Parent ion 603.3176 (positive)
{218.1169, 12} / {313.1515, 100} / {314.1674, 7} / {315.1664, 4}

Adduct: [2M+Na]+
Formula: C16H22N2O3
Fragments: 313.1515 C16H22N2NaO3+, 218.1169 C13H16NO2+
Groups: amide; pyridine; pyrrolidine
Smiles: c1ccnc(OC2CCN(C(=O)CC3CCCCO3)C2)c1
Instrument: Bruker timsTOF Pro 2
Collision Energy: 60 eV
Ccs: 252.0
